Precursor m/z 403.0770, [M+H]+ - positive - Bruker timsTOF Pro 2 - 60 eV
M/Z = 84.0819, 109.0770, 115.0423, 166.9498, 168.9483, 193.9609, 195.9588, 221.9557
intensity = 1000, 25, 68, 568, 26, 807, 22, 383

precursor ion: C18H20BrN4O2+
diagnostic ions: 84.0819 = tetrahydropyridinium (piperidine type)
formula: C18H19BrN4O2
groups: amide; benzene ring; indole; piperidine; aryl bromide
smiles: CCc1nc(C2CCCCN2C(=O)c2[nH]c3ccccc3c2Br)no1
